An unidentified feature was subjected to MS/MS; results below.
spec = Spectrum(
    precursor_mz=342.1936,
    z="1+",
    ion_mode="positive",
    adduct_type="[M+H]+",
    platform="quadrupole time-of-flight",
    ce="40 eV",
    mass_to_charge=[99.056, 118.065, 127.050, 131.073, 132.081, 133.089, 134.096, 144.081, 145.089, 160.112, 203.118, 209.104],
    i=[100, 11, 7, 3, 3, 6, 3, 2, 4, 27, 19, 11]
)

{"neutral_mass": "341.1852", "precursor_ion": "C18H24N5O2+", "fragments": "209.104 C9H13N4O2+, 203.118 C12H15N2O+, 160.112 C11H14N+, 118.065 C8H8N+, 99.056 C4H7N2O+", "formula": "C18H23N5O2", "rdbe": "10", "groups": "aniline nitrogen, urea, benzene ring", "smiles": "CC1Cc2ccccc2N1CCNC(=O)NCc1nc(C2CC2)no1"}
